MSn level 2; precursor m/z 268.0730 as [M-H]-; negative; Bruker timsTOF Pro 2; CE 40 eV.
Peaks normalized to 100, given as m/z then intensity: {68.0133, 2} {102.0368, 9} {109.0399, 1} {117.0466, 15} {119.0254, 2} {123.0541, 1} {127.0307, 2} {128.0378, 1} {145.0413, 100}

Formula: C14H11N3O3
Groups: amide, benzene ring, furan
Smiles: O=C(NCc1ccco1)c1n[nH]c(=O)c2ccccc12
